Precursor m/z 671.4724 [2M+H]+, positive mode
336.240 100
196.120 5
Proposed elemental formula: C17H29N5O2
Deduce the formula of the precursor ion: C34H59N10O4+
Which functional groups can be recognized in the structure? amide, lactam
Which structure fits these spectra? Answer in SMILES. CCCCC(CC)CC(=O)N(C)Cc1nnc2n1CCN(C)C2=O
Instrument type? Bruker timsTOF Pro 2
CE: 40 eV
Collision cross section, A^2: 263.1
